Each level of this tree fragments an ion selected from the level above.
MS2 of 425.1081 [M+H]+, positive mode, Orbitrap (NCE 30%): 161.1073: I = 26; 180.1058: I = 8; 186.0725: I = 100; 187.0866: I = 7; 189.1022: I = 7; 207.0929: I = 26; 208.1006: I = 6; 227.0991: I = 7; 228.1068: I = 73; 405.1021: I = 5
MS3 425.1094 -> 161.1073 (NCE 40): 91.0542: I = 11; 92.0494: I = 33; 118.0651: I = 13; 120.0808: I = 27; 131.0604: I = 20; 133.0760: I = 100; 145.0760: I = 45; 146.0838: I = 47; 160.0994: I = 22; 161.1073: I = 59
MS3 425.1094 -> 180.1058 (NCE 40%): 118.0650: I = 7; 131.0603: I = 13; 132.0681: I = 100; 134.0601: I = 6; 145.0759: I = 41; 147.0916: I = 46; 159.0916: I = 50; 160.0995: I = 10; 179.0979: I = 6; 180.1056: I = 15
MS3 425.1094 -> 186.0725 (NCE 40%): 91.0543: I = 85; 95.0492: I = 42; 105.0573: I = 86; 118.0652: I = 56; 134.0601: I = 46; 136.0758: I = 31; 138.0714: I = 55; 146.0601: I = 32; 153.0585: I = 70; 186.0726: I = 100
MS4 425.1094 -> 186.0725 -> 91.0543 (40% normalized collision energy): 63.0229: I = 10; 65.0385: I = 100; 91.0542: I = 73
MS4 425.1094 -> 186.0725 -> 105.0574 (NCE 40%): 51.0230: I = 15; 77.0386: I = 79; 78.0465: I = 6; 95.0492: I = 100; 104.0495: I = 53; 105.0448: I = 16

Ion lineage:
C18H19F2N4O4S+ -(C8H6F2N2O4S)-> C10H13N2+
C18H19F2N4O4S+ -(C9H9N3O3S)-> C9H10F2NO+ -(C2H3F2O)-> C7H7N+
formula: C18H18F2N4O4S
smiles: O=c1[nH]c2ccc(S(=O)(=O)N3CCN(c4ccccc4OC(F)F)CC3)cc2[nH]1
